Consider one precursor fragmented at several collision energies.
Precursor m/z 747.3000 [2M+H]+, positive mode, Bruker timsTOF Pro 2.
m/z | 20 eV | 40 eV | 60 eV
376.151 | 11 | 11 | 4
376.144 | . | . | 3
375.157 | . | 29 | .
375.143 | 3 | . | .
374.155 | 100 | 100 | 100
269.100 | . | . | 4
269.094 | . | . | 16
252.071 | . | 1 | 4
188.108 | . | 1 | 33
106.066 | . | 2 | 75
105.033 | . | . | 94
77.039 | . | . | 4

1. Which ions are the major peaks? 188.108 C12H14NO+; 106.066 C7H8N+; 105.033 C7H5O+
2. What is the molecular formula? C19H23N3O3S
3. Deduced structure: Cc1ccc(CNS(=O)(=O)C2CCCN(C(=O)c3ccccc3)C2)cn1
